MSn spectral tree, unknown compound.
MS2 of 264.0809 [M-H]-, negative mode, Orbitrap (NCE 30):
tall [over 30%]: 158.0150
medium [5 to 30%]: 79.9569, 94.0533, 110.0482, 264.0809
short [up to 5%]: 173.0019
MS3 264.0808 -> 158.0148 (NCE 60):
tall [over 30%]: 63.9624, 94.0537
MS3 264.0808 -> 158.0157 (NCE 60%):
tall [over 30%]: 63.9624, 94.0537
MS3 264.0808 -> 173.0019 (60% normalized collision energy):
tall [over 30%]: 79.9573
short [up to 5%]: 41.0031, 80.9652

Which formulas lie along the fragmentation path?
C12H14N3O2S- -(C7H8N)-> C5H6N2O2S-
C12H14N3O2S- -(C7H8N)-> C5H6N2O2S-
- Candidate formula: C12H15N3O2S
- Translate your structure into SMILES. Cc1n[nH]c(C)c1S(=O)(=O)N(C)c1ccccc1
